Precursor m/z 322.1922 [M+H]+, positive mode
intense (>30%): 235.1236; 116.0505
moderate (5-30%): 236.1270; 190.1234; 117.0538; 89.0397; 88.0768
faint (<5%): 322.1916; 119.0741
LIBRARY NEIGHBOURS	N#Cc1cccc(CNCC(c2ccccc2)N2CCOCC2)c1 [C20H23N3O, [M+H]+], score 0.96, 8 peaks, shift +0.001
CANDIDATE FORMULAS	C20H23N3O (+2.5 ppm), C19H28ClNO (-3.2 ppm), C10H21F2N9O (+3.8 ppm); 17 CHNOPSFCl formulas within 10 ppm
FORMULA	C20H23N3O
PRECURSOR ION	C20H24N3O+
FRAGMENTS	235.1236 C16H15N2+; 190.1234 C12H16NO+; 119.0741 C8H9N+; 116.0505 C8H6N+; 89.0397 C7H5+; 88.0768 C4H10NO+
NEUTRAL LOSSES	C4H9NO (morpholine) to 235.1236
SMILES	N#Cc1ccc(CNCC(c2ccccc2)N2CCOCC2)cc1
NAME	4-({[2-(morpholin-4-yl)-2-phenylethyl]amino}methyl)benzonitrile
INSTRUMENT	Bruker timsTOF Pro 2
COLLISION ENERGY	20/40/60 eV combined
CCS	179.0
